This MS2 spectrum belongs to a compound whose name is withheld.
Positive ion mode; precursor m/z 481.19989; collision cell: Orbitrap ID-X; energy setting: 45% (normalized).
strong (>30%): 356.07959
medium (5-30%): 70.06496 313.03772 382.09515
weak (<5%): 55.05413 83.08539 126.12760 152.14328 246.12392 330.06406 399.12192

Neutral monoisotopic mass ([M+H]+): 481.19989 - 1.0073 = 480.1926 Da
148 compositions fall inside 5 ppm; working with C26H29ClN4O3 (-0.4 ppm; RDBE 14).
Candidate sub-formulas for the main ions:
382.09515 C20H17ClN3O3+, loss of C6H13N
356.07959 C18H15ClN3O3+, loss of C8H15N
313.03772 C16H10ClN2O3+, loss of C10H20N2
152.14328 C10H18N+, loss of C16H12ClN3O3
70.06496 C4H8N+, loss of C22H22ClN3O3
Annotated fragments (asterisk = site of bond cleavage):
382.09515 *CCN(CC*)c1nc2cc(C(=O)OC)ccc2c(=O)n1-c1ccc(Cl)cc1
313.03772 *c1nc2cc(C(=O)OC)ccc2c(=O)n1-c1ccc(Cl)cc1
152.14328 *CCN(CC*)C1CCCCC1
The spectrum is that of methyl 3-(4-chlorophenyl)-2-(4-cyclohexylpiperazin-1-yl)-4-oxo-3,4-dihydroquinazoline-7-carboxylate, C26H29ClN4O3, SMILES COC(=O)c1ccc2c(=O)n(-c3ccc(Cl)cc3)c(N3CCN(C4CCCCC4)CC3)nc2c1.
